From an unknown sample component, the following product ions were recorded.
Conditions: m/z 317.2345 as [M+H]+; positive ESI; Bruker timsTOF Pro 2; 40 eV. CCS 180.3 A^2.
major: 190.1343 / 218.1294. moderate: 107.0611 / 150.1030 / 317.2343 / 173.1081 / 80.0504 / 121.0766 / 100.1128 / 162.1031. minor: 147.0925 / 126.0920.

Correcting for [M+H]+, the parent compound comes out at 317.2345 - 1.0073 = 316.2272 Da.
With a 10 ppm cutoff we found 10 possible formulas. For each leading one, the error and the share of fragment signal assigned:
C16H33N2O2P -2.3 ppm, 26%
C18H28N4O +2.9 ppm, 100%
C8H26F2N10O +4.1 ppm, 24%
C11H25FN10 +7.8 ppm, 47%
Top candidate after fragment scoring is C18H28N4O at +2.9 ppm with RDBE 7.
Main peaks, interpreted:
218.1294 C12H16N3O+, loss of C6H13N
190.1343 C11H16N3+, loss of C7H13NO
173.1081 C11H13N2+, loss of C7H16N2O
162.1031 C9H12N3+, loss of C9H17NO
150.1030 C8H12N3+, loss of C10H17NO
121.0766 C7H9N2+, loss of C11H20N2O
107.0611 C6H7N2+, loss of C12H22N2O
100.1128 C6H14N+, loss of C12H15N3O
80.0504 C5H6N+, loss of C13H23N3O
Annotation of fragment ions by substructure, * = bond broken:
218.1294 *C(=O)C1CCCN(Cc2ccnc(N)c2)C1
190.1343 *C1CCCN(Cc2ccnc(N)c2)C1
173.1081 *c1cc(CN2CCCC(*)C2)ccn1
107.0611 *Cc1ccnc(N)c1
Output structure Nc1cc(CN2CCCC(C(=O)N3CCCCCC3)C2)ccn1, formula C18H28N4O.
